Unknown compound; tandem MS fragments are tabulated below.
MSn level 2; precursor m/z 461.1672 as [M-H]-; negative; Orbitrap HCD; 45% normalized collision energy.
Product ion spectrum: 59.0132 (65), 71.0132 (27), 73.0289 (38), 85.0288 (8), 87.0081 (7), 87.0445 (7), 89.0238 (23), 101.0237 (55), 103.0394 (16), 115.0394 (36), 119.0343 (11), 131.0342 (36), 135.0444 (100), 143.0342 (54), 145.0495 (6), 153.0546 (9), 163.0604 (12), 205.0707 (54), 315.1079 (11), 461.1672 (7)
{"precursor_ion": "C20H29O12-", "diagnostic_ions": "59.0132 = acetate or sugar cross-ring ion", "formula": "C20H30O12", "class": "Organic oxygen compounds > Organooxygen compounds", "groups": "phenol, alcohol, glycoside, benzene ring", "smiles": "CC1OC(OCC2OC(OCCc3ccc(O)c(O)c3)C(O)C(O)C2O)C(O)C(O)C1O", "name": "Forsythoside E"}
